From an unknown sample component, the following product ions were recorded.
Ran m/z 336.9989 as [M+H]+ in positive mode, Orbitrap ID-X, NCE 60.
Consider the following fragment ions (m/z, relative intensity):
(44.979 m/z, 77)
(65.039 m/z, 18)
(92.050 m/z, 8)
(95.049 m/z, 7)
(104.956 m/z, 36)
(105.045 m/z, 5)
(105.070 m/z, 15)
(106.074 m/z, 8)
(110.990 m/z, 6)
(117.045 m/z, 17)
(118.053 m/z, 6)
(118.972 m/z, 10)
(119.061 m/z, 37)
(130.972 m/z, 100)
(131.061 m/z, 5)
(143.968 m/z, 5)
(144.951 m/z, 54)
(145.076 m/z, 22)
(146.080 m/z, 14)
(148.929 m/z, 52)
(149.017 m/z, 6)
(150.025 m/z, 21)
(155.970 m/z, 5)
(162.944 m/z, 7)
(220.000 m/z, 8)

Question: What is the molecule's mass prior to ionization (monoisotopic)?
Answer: 335.9906
Question: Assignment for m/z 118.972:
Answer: C4H4ClS+
Question: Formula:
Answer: C13H9ClN4OS2
Question: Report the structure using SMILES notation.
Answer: c1cc(C(=O)CSc2nnnn2-c2ccccc2)sc1Cl
